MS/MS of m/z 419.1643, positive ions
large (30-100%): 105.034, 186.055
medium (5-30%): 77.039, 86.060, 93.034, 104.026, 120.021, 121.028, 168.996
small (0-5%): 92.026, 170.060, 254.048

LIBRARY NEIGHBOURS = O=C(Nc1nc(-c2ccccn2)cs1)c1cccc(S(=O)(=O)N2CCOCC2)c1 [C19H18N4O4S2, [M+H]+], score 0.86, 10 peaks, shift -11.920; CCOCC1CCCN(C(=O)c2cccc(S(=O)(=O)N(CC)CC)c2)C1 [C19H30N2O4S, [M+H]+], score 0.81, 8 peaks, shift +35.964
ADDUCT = [M+H]+
NEUTRAL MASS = 418.1562
FORMULA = C21H26N2O5S
DIAGNOSTIC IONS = 105.034 = benzoyl; 77.039 = phenyl
SMILES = CC(C)(C)c1ccc(O)c(NC(=O)c2cccc(S(=O)(=O)N3CCOCC3)c2)c1
INSTRUMENT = Bruker timsTOF Pro 2
COLLISION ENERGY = 60 eV
CCS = 210.5
